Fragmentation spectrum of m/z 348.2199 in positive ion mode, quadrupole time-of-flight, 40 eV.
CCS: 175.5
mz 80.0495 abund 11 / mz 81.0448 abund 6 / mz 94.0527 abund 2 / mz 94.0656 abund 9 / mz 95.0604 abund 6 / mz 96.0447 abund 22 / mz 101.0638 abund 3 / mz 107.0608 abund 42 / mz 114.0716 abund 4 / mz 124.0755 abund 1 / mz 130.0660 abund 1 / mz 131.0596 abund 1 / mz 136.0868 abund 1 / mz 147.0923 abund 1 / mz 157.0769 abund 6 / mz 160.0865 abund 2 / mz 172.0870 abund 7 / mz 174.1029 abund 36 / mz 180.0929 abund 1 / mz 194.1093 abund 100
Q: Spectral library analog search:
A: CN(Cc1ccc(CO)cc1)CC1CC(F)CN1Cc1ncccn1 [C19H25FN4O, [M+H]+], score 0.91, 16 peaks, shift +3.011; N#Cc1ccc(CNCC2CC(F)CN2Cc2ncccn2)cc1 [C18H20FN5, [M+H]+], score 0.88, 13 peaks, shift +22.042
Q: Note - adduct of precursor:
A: [M+H]+
Q: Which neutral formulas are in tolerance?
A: C18H26FN5O (+1.4 ppm), C12H28F3N5O3 (-5.2 ppm), C17H30FNO5 (+5.2 ppm); 19 CHNOPSFCl formulas within 10 ppm
Q: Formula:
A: C18H26FN5O
Q: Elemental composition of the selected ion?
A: C18H27FN5O+
Q: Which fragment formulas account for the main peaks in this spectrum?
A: 194.1093 C10H13FN3+; 174.1029 C10H12N3+; 107.0608 C6H7N2+; 96.0447 C5H6NO+; 80.0495 C5H6N+
Q: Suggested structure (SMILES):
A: CCc1noc(C)c1CN(C)CC1CC(F)CN1Cc1ncccn1
